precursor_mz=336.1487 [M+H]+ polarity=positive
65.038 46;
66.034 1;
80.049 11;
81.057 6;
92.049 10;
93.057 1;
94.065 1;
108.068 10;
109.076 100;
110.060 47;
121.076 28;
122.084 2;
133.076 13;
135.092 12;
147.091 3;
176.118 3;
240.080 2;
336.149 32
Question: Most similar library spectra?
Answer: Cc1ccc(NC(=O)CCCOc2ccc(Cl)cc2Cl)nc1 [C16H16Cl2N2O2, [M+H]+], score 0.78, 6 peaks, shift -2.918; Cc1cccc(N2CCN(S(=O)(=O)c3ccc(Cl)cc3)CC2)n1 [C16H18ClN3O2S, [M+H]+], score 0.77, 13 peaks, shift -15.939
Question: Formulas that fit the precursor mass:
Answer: C15H21N5O2S (-0.5 ppm), C9H24Cl2FN7O (+3.2 ppm), C14H25NO6S (+3.5 ppm), C17H22ClN3O2 (+4.1 ppm); 23 CHNOPSFCl formulas within 5 ppm
Question: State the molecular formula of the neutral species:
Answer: C15H21N5O2S
Question: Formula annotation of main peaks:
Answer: 135.092 C8H11N2+; 133.076 C8H9N2+; 121.076 C7H9N2+; 109.076 C6H9N2+; 108.068 C6H8N2+; 92.049 C6H6N+; 80.049 C5H6N+
Question: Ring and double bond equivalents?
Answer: 8
Question: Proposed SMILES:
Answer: C1CN(S(=O)(=O)c2c(C)cnn2C)CCN1c1cc(C)ccn1
Question: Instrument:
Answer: Orbitrap ID-X, MSn scans merged into one pseudo-MS2
Question: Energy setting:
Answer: NCE 20/40/45/60 merged
